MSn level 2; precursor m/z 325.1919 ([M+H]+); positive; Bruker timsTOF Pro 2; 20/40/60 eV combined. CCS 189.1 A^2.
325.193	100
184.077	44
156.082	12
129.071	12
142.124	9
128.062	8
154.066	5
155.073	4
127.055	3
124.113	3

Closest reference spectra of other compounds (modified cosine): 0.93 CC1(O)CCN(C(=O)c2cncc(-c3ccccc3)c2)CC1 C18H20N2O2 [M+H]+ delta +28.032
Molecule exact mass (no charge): 324.1838
Identify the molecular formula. C20H24N2O2
Which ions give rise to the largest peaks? 184.077 C12H10NO+, 156.082 C11H10N+, 155.073 C11H9N+, 154.066 C11H8N+, 142.124 C8H16NO+
Resolved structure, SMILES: CCC1(CO)CCN(C(=O)c2cncc(-c3ccccc3)c2)CC1
